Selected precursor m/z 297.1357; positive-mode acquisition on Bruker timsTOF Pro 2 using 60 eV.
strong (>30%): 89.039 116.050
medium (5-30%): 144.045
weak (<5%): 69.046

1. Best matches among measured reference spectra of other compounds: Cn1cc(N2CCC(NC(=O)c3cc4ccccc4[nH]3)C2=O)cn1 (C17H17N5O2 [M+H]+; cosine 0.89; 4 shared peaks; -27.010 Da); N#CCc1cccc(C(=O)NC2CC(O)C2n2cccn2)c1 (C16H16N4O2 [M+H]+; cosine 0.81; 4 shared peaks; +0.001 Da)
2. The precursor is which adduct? [M+H]+
3. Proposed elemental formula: C16H16N4O2
4. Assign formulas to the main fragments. 144.045 C9H6NO+; 116.050 C8H6N+
5. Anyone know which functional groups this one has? amide, alcohol, benzene ring, indole, pyrazole
6. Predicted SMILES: O=C(NC1CC(O)C1n1cccn1)c1cc2ccccc2[nH]1
